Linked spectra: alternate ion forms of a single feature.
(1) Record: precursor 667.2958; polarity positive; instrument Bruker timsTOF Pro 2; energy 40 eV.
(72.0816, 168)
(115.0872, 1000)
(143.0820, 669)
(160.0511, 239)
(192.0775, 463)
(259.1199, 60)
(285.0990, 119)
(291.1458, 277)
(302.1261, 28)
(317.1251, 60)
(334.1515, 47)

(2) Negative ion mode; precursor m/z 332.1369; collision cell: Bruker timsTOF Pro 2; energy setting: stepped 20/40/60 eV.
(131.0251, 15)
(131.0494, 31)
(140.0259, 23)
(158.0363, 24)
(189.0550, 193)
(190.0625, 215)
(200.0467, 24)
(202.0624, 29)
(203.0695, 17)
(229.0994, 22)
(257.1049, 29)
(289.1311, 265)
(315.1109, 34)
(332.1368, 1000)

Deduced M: 333.1443 from 667.2958 as [2M+H]+; 333.1442 from 332.1369 as [M-H]-.
formula	C15H19N5O4
fragments	from the [M-H]- precursor, 315.1109 C15H15N4O4-; 289.1311 C14H17N4O3-; 190.0625 C9H8N3O2-
smiles	CCCC(NC(N)=O)C(=O)Nc1ccc2[nH]nc(C(=O)OC)c2c1
